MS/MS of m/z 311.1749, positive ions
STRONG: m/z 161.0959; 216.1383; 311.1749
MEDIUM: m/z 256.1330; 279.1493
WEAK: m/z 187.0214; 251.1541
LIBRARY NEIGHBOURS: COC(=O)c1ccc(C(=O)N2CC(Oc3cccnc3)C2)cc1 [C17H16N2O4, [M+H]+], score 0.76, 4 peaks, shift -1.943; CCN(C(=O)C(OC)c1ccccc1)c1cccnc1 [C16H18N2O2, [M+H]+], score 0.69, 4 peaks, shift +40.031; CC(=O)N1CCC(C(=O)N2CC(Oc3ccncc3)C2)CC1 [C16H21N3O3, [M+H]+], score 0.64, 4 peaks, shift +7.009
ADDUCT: [M+H]+
FORMULA: C19H22N2O2
RDBE: 10
SMILES: CC(C)(C)c1ccc(C(=O)N2CC(Oc3ccncc3)C2)cc1
INSTRUMENT: Orbitrap ID-X
COLLISION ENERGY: NCE 20
